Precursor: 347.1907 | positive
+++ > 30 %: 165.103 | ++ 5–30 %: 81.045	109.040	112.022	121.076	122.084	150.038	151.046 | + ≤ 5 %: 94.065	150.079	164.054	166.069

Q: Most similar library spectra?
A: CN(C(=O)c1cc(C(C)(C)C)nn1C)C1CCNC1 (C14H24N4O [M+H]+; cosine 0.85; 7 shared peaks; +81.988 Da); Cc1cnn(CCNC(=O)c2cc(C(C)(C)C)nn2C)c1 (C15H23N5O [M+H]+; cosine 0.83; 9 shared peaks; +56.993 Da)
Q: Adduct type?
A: [M+H]+
Q: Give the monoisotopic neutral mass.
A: 346.1827
Q: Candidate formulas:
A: C12H25F3N4O4 (+1.8 ppm), C18H26N4OS (+2.0 ppm), C17H31ClN2OS (-3.3 ppm); 39 CHNOPSFCl formulas within 10 ppm
Q: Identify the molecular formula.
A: C18H26N4OS
Q: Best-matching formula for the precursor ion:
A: C18H27N4OS+
Q: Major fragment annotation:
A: 165.103 C9H13N2O+; 122.084 C7H10N2+; 121.076 C7H9N2+; 112.022 C5H6NS+; 109.040 C5H5N2O+
Q: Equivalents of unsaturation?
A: 8
Q: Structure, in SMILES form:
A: Cc1cnc(C2CCCN(C(=O)c3cc(C(C)(C)C)nn3C)C2)s1
Q: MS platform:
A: Bruker timsTOF Pro 2
Q: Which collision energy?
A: 60 eV
Q: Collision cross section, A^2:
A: 190.0
